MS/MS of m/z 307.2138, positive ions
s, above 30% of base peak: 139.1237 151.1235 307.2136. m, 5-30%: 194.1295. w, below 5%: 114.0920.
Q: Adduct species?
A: [M+H]+
Q: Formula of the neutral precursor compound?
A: C16H26N4O2
Q: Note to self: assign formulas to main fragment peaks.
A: 194.1295 C10H16N3O+, 151.1235 C9H15N2+, 139.1237 C8H15N2+
Q: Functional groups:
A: urea, pyrazole
Q: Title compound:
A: 3-[(3,5-diethyl-1-methyl-1H-pyrazol-4-yl)methyl]-1-{7-oxabicyclo[2.2.1]heptan-2-yl}urea
Q: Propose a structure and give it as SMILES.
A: CCc1nn(C)c(CC)c1CNC(=O)NC1CC2CCC1O2
Q: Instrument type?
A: Bruker timsTOF Pro 2
Q: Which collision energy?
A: 20 eV
Q: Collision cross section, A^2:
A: 178.2
